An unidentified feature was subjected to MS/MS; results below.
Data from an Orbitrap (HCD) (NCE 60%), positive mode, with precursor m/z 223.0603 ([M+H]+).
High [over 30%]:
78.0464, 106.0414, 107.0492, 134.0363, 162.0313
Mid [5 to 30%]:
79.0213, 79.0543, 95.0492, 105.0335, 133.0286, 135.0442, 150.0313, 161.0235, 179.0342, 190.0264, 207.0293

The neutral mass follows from [M+H]+ as 223.0603 - 1.0073 = 222.0530 Da.
Neutral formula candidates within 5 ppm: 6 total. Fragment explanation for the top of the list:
C7H6F4N4 +0.7 ppm, 22%
C11H10O5 +0.9 ppm, 98%
C9H12F2O2S +1.9 ppm, 76%
C6H11ClN4O3 +4.8 ppm, 26%
Final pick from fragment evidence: C11H10O5, at +0.9 ppm, RDBE 7.
MS2 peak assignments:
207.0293 C10H7O5+, loss of CH4
179.0342 C9H7O4+, loss of C2H4O
162.0313 C9H6O3+, loss of C2H5O2
134.0363 C8H6O2+, loss of C3H5O3
133.0286 C8H5O2+, loss of C3H6O3
For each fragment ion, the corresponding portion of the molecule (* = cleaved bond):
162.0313 *c1cc2ccc(=O)oc2c(*)c1O
Which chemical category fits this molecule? Coumarins and derivatives / Hydroxycoumarins
Our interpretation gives Isofraxidin (C11H10O5): COc1cc2ccc(=O)oc2c(OC)c1O
